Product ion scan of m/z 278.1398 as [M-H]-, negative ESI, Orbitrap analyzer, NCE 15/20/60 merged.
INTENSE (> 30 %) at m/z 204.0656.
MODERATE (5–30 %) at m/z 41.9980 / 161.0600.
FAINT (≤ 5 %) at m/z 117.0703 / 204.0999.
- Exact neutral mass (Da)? 279.1471
- Formula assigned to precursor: C15H20NO4-
- Major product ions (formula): 204.0656 C11H10NO3-; 161.0600 C10H9O2-; 41.9980 CNO-
- Formula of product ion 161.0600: C10H9O2-
- What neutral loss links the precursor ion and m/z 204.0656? C4H10O
- Any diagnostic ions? 41.9980 = cyanate
- Based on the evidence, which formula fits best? C15H21NO4
- Determine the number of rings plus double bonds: 6
- Which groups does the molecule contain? carboxylic acid, carbamate, benzene ring
- Putative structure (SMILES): Cc1ccc(CC(NC(=O)OC(C)(C)C)C(=O)O)cc1
